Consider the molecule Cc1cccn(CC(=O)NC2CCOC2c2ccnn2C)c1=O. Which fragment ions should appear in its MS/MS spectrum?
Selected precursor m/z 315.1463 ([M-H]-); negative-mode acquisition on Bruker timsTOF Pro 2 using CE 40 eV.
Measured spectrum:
78.0354,"4" = C5H4N-|79.0556,"4"|81.0224,"11"|81.0459,"4" = C4H5N2-|92.0505,"20" = C6H6N-|94.0665,"7" = C6H8N-|95.0501,"4"|107.0379,"12"|108.0455,"61" = C6H6NO-|122.0607,"100" = C7H8NO-
Ion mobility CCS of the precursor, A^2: 176.9
